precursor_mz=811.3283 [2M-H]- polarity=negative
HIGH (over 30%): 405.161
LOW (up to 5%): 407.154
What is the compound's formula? C19H26N4O4S
MS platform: Bruker timsTOF Pro 2
Energy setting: 20 eV
CCS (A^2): 282.0
